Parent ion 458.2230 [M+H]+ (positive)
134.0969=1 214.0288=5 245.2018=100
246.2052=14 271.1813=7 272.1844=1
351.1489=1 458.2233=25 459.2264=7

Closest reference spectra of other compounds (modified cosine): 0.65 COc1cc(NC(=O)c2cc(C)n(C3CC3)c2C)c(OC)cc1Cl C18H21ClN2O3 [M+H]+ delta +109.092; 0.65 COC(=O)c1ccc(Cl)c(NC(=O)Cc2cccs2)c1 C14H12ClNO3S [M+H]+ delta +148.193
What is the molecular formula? C23H31N5O3S
Give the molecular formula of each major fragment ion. 271.1813 C17H23N2O+; 245.2018 C16H25N2+
Groups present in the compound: tertiary amine; sulfonamide; urea; benzene ring; pyridine; piperazine
Structure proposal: c1ccccc1CN1CCN(C(=O)Nc2ccc(S(=O)(=O)NC)cn2)CC12CCCCC2
Instrument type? Bruker timsTOF Pro 2
Collision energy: 20 eV
Collision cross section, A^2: 217.4
